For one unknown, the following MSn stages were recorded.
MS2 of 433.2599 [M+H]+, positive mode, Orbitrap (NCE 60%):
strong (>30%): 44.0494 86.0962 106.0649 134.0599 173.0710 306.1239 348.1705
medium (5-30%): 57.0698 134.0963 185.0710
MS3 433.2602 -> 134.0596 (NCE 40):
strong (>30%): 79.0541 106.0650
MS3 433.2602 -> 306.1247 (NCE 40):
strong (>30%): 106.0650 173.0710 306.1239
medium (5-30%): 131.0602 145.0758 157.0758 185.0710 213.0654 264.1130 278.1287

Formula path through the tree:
C26H33N4O2+ -(C18H25N3O)-> C8H8NO+
C26H33N4O2+ -(C8H17N)-> C18H16N3O2+
{"formula": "C26H32N4O2", "smiles": "c1ccc2c(c1)nc(C1CC(=O)N(CCCC)C1)n2CC(=O)N(c1ccccc1)C(C)C"}
